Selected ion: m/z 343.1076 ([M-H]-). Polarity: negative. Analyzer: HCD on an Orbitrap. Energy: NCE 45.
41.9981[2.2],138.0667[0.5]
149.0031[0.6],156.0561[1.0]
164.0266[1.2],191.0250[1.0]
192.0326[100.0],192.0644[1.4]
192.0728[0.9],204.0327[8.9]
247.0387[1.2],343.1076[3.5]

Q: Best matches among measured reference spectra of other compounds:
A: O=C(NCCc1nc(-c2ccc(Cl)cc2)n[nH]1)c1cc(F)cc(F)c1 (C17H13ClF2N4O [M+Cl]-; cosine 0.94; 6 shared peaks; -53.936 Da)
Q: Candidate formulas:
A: C15H17N6O2P (-0.5 ppm), C16H17ClN6O (-1.0 ppm), C9H13F5N8O (+4.7 ppm); 42 CHNOPSFCl formulas within 5 ppm
Q: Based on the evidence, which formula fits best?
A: C16H17ClN6O
Q: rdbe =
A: 11
Q: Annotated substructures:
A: amide, benzene ring, pyrazole, aryl chloride
Q: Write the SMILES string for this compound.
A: Cc1nn(C)cc1C(=O)NCCc1nc(-c2ccc(Cl)cc2)n[nH]1
